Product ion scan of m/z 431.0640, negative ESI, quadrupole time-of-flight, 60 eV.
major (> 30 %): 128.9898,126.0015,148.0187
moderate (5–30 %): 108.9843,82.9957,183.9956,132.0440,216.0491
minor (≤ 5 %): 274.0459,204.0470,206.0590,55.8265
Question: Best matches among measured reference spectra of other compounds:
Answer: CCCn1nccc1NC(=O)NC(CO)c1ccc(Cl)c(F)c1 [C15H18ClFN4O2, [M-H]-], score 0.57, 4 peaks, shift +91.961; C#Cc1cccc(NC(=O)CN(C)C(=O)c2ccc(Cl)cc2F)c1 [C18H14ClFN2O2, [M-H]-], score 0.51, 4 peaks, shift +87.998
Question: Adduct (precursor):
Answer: [M-H]-
Question: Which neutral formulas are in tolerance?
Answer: C21H18ClFN2O3S (+0.5 ppm), C10H16F3N8O4PS (+1.8 ppm), C12H24Cl2F2N2O6S (+2.9 ppm), C20H16O11 (+4.7 ppm); 336 CHNOPSFCl formulas within 10 ppm
Question: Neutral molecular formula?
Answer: C21H18ClFN2O3S
Question: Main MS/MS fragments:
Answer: 216.0491 C12H10NOS-, 132.0440 C8H6NO-, 126.0015 C5H4NOS-, 108.9843 C6H2Cl-, 82.9957 C4H3S-
Question: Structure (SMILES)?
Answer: O=C(NC(CO)c1ccc(Cl)c(F)c1)c1ccc(CNC(=O)c2cccs2)cc1
